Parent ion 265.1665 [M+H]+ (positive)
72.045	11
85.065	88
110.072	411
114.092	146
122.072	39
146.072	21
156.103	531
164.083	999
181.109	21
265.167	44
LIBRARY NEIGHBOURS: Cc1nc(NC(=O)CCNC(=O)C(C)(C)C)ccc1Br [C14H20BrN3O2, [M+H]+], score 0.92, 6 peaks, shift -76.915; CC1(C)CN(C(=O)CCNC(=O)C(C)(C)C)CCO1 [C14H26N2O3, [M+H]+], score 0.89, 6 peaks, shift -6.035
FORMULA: C13H20N4O2
SMILES: Cc1ccnc(NC(=O)CCNC(=O)CC(C)C)n1
NAME: 3-methyl-N-{2-[(4-methylpyrimidin-2-yl)carbamoyl]ethyl}butanamide
INSTRUMENT: Bruker timsTOF Pro 2
COLLISION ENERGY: 20 eV
CCS: 164.1
